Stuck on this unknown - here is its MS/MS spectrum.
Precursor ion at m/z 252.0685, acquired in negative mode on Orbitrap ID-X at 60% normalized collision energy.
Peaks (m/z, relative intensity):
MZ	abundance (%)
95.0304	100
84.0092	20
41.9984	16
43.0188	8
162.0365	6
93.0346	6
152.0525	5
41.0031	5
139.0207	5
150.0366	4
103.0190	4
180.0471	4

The [M-H]- assignment implies a neutral mass of 252.0685 + 1.0073 = 253.0758 Da.
We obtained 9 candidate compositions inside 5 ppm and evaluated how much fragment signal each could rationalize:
C9H13F2NO5 -1.6 ppm, 84%
C12H12FNO4 +2.9 ppm, 100%
C10H14F3NOS +3.8 ppm, 76%
C12H12FNO4 was retained as the molecular formula: +2.9 ppm, RDBE 7, best fragment agreement.
Which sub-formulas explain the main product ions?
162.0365 C9H5FNO-, loss of C3H6O3
95.0304 C6H4F-, loss of C6H7NO4
84.0092 C3H2NO2-, loss of C9H9FO2
43.0188 C2H3O-, loss of C10H8FNO3
41.9984 CNO-, loss of C11H11FO3; cyanate
Fragment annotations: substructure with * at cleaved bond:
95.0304 *c1ccc(F)cc1
It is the C12H12FNO4 compound drawn as O=C(O)C1CC(O)CN1C(=O)c1ccc(F)cc1.
